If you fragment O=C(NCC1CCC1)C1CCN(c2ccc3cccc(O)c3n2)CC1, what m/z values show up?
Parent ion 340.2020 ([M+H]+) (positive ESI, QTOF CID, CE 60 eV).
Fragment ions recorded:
M/Z        I
116.0499   12
144.0451   33
146.0594   5
160.0638   8
161.0703   5
173.0714   100
185.0718   8
187.0869   4
199.0872   25
211.0874   7
225.1024   10
227.1177   11
237.1029   4
255.1131   4
CCS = 188.0
